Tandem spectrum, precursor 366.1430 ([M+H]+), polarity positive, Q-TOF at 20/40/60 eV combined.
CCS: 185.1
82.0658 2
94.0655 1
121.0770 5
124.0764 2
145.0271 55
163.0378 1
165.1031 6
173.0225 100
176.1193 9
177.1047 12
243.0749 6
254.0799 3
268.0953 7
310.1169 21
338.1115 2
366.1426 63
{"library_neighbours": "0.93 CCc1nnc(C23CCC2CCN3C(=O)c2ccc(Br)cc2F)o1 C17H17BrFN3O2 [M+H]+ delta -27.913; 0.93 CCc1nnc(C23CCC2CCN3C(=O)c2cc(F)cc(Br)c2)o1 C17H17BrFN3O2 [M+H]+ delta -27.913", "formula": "C18H18F3N3O2", "smiles": "CCc1nnc(C23CCC2CCN3C(=O)c2cccc(C(F)(F)F)c2)o1"}
